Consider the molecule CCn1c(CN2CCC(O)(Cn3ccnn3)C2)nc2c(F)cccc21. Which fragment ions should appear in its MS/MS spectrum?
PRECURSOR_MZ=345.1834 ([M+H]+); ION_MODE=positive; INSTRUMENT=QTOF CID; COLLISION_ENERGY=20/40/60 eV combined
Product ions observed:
# peak_mz|height|Ion
82.0652|123|C5H8N+
96.0809|405|C6H10N+
98.0601|94|C5H8NO+
112.0760|233|C6H10NO+
136.0560|58|
137.0515|64|C7H6FN2+
149.0513|72|C8H6FN2+
153.1028|179|
165.0826|145|C9H10FN2+
177.0829|489|C10H10FN2+
181.1090|848|C8H13N4O+
345.1836|1000|C17H22FN6O+
CCS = 176.1
